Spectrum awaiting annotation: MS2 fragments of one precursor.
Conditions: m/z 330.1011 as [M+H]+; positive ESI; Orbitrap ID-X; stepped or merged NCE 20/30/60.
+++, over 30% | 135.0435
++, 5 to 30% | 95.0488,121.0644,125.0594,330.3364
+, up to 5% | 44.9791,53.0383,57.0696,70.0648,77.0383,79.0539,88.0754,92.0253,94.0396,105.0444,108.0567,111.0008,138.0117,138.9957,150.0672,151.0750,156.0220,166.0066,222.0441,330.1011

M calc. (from [M+H]+): 330.1011 - 1.0073 = 329.0938 Da
Got 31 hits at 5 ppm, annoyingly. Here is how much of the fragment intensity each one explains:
C13H17FN3O4P -0.8 ppm, 94%
C12H13F2N5O4 +0.8 ppm, 97%
C14H17ClFN3O3 -1.3 ppm, 98%
C15H15N5O2S -2.5 ppm, 100%
Fragment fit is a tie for C15H15N5O2S and C14H17ClFN3O3. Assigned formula C15H15N5O2S (-2.5 ppm, RDBE 11).
Reading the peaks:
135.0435 C8H7O2+, loss of C7H9N5S; methylenedioxybenzyl or methoxybenzoyl
121.0644 C8H9O+, loss of C7H7N5OS
95.0488 C6H7O+, loss of C9H9N5OS
Solution: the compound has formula C15H15N5O2S and SMILES COc1ccc(C(=O)CSc2ncnc3c2nnn3CC)cc1.
